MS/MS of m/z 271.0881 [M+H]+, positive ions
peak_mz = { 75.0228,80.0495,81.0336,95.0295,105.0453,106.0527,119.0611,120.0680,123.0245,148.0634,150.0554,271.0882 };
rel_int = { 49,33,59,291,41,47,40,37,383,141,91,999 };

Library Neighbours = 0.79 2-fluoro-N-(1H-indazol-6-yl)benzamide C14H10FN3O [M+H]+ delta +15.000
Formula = C15H11FN2O2
Precursor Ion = C15H12FN2O2+
Groups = amide; benzene ring; aryl fluoride
Smiles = Cc1nc2ccc(NC(=O)c3ccc(F)cc3)cc2o1
Name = 4-fluoro-N-(2-methyl-1,3-benzoxazol-6-yl)benzamide
Instrument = Bruker timsTOF Pro 2
Collision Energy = stepped 20/40/60 eV
Ccs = 164.7
